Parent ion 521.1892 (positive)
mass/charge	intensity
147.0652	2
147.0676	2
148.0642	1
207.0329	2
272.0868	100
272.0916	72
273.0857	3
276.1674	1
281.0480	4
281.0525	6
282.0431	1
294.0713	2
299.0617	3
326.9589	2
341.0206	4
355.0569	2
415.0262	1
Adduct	[2M+Na]+
Neutral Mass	249.1001
Formula	C13H15NO4
Fragments	272.0868 C13H15NNaO4+
Smiles	CCOc1ccccc1N1CC(C(=O)O)CC1=O
Name	1-(2-ethoxyphenyl)-5-oxopyrrolidine-3-carboxylic acid
Instrument	Bruker timsTOF Pro 2
Collision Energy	40 eV
Ccs	216.7
